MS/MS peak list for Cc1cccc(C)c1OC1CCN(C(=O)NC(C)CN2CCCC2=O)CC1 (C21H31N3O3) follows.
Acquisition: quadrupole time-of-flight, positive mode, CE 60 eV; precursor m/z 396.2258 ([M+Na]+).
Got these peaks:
274.1514 10 C13H21N3NaO2+
206.0913 14 C10H12N3O2+
191.0805 100 C10H11N2O2+
169.1348 48 C9H17N2O+
163.0866 49 C9H11N2O+
149.0838 33 C9H11NO+
135.0528 26 C5H8N2NaO+
121.0510 34 C5H8NNaO+
Collision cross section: 208.6
